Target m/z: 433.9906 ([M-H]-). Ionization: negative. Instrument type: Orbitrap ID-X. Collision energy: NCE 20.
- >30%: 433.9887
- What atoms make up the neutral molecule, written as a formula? C19H11ClFNO6S
- What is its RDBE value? 14
